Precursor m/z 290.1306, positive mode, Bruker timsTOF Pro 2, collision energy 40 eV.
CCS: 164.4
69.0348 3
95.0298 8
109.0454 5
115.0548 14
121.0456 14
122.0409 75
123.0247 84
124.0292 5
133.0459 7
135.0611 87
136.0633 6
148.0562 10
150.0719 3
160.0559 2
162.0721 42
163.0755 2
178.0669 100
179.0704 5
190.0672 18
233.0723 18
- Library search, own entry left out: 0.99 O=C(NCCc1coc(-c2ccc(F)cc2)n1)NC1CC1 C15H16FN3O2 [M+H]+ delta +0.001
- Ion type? [M+H]+
- Which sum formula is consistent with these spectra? C15H16FN3O2
- Report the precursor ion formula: C15H17FN3O2+
- Assign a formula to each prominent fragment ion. 233.0723 C12H10FN2O2+; 190.0672 C11H9FNO+; 178.0669 C10H9FNO+; 162.0721 C10H9FN+; 148.0562 C9H7FN+
- Enter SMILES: C=CCNC(=O)NCCc1coc(-c2ccc(F)cc2)n1
